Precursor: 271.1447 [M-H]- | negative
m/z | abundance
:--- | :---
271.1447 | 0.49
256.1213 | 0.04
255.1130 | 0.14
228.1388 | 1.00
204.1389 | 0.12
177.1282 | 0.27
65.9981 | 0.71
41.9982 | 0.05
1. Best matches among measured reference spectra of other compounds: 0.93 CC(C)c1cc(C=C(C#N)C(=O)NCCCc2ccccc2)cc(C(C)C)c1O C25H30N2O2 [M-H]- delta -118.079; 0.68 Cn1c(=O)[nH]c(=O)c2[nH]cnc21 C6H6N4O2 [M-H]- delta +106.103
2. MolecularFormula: C16H20N2O2
3. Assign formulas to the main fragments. 228.1388 C15H18NO-; 177.1282 C12H17O-; 65.9981 C3NO-
4. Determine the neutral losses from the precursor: CHNO (isocyanic acid) to 228.1388
5. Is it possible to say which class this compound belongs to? Hydroxycinnamic acids and derivatives
6. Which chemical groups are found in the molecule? amide; phenol; nitrile; benzene ring
7. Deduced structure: CC(C)c1cc(C=C(C#N)C(N)=O)cc(C(C)C)c1O
8. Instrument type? Orbitrap ID-X
9. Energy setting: NCE 45
